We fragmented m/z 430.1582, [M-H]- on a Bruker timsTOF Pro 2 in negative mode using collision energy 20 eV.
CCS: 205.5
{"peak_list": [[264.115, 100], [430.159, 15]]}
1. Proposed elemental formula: C25H22FN3O3
2. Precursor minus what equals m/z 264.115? C9H7FO2
3. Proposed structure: COc1ccc(CC(=O)N(Cc2ccccc2)Cc2nc3ccccc3c(=O)[nH]2)cc1F
